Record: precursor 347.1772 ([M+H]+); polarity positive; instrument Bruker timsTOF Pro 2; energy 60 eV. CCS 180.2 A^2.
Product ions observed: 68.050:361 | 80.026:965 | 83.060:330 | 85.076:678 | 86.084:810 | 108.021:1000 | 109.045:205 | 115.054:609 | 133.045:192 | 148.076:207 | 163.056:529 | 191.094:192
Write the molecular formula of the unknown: C19H23FN2O3
Functional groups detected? amide; tertiary amine; benzene ring; pyrrolidine; furan; aryl fluoride
What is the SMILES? CC1CN(C(=O)c2ccc(COc3ccccc3F)o2)CC1N(C)C
Name: 1-{5-[(2-fluorophenoxy)methyl]furan-2-carbonyl}-N,N,4-trimethylpyrrolidin-3-amine
